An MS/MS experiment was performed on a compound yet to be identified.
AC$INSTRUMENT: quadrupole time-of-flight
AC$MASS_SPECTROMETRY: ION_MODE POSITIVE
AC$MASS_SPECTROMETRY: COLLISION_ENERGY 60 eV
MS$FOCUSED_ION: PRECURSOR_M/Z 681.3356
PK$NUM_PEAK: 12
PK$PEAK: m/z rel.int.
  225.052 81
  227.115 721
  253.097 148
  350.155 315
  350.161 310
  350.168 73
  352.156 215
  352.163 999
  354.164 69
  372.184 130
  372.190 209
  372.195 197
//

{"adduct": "[2M+Na]+", "neutral_mass": "329.1739", "precursor_ion": "C36H46N6NaO6+", "fragments": "352.163 C18H23N3NaO3+, 253.097 C15H13N2O2+", "formula": "C18H23N3O3", "rdbe": "9", "groups": "amide; urea; benzene ring", "smiles": "C1N(C(=O)NCC(=O)N2CCc3ccccc32)CC12CCOCC2"}
